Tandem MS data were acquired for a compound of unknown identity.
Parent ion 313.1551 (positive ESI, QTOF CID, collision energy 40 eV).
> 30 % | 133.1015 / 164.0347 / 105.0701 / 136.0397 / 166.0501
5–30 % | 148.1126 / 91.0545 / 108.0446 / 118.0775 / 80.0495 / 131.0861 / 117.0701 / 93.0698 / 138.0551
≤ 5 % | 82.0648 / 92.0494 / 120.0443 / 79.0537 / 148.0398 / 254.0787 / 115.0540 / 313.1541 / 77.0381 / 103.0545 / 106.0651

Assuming [M+H]+, what neutral mass results? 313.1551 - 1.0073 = 312.1478 Da.
10 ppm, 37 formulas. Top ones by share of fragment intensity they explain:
C11H20N8OS -0.8 ppm, 99%
C18H20N2O3 +1.4 ppm, 99%
C15H21FN2O4 -2.3 ppm, 99%
C13H21ClN6O +4.1 ppm, 99%
C15H24N2O3S -9.4 ppm, 99%
Fragment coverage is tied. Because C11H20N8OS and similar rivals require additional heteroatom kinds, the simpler C18H20N2O3 is chosen (+1.4 ppm; RDBE 10).
My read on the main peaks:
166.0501 C8H8NO3+, loss of C10H13N
164.0347 C8H6NO3+, loss of C10H15N
148.1126 C10H14N+, loss of C8H7NO3
136.0397 C7H6NO2+, loss of C11H15NO
133.1015 C10H13+, loss of C8H8N2O3
105.0701 C8H9+, loss of C10H12N2O3
91.0545 C7H7+, loss of C11H14N2O3; benzyl/tropylium
Interpreted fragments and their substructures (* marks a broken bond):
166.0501 *C(=O)c1cc(C(=O)O)cnc1C
164.0347 *C(=O)c1cc(C(=O)O)cnc1C
148.1126 *NCc1ccc(C(C)C)cc1
136.0397 *c1cc(C(=O)O)cnc1C
Taken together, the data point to 6-methyl-5-({[4-(propan-2-yl)phenyl]methyl}carbamoyl)pyridine-3-carboxylic acid (C18H20N2O3; Cc1ncc(C(=O)O)cc1C(=O)NCc1ccc(C(C)C)cc1).
